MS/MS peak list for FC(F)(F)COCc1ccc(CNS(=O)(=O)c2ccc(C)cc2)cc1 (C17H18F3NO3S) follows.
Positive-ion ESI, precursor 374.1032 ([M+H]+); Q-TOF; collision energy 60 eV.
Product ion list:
119.049 100 C8H7O+
91.054 40 C7H7+
103.056 24
77.039 15 C3H6FO+
123.062 12
105.071 7
203.073 6
79.054 6 C6H7+
203.065 5
102.045 4 C8H6+
CCS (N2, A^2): 187.6
